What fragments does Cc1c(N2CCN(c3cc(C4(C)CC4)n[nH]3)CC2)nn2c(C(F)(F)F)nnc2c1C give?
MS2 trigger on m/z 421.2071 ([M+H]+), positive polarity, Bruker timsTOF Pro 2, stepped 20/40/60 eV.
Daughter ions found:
122.074 (2%) 148.088 (3%)[C8H10N3+] 150.103 (5%)[C8H12N3+] 161.095 (3%) 164.119 (7%)[C9H14N3+] 176.119 (3%)[C10H14N3+] 188.099 (3%) 205.146 (6%)[C11H17N4+] 217.071 (2%)[C8H8F3N4+] 238.091 (6%)[C10H10F2N5+] 258.097 (10%)[C10H11F3N5+] 361.189 (5%)[C19H21N8+] 381.196 (9%)[C19H22FN8+] 401.202 (11%)[C19H23F2N8+] 421.209 (100%)[C19H24F3N8+]
